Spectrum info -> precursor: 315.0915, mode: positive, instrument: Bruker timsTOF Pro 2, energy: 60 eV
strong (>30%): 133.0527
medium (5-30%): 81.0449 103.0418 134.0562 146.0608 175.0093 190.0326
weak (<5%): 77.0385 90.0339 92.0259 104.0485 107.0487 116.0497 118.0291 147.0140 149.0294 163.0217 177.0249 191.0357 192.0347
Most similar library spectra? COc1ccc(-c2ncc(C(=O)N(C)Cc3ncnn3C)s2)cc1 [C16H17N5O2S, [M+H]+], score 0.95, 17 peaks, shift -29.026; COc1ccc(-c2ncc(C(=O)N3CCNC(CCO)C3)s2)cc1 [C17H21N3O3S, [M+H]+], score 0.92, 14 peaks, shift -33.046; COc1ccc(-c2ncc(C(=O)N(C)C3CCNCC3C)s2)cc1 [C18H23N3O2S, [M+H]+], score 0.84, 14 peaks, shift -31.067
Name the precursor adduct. [M+H]+
Elemental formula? C15H14N4O2S
Precursor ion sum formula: C15H15N4O2S+
Write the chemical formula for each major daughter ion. 192.0347 C9H8N2OS+, 190.0326 C10H8NOS+, 149.0294 C8H7NS+, 81.0449 C4H5N2+, 77.0385 C6H5+
Any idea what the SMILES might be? COc1ccc(-c2ncc(C(=O)NCc3ncc[nH]3)s2)cc1
